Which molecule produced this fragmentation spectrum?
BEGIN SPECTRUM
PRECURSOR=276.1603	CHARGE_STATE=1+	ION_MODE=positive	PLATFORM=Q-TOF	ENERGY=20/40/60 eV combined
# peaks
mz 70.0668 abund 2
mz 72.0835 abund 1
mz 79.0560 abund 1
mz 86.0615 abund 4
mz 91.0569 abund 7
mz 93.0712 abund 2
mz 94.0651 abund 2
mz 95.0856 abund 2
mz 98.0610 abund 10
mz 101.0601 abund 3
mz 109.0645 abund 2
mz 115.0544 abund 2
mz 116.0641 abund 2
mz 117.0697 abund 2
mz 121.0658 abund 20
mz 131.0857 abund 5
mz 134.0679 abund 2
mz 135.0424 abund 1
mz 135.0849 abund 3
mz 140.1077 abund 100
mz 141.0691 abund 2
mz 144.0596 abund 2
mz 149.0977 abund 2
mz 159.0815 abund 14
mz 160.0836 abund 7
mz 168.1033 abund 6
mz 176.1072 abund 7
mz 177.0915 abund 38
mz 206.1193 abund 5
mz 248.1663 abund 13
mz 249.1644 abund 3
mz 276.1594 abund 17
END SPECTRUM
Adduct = [M+H-NH3]+
Neutral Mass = 292.1787
Precursor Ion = C16H22NO3+
Fragments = 177.0915 C11H13O2+; 140.1077 C8H14NO+; 121.0658 C8H9O+
Formula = C16H24N2O3
Rdbe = 6
Groups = amide; benzene ring
Smiles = Cc1ccccc1OCCCC(=O)NCC(C)(C)C(N)=O
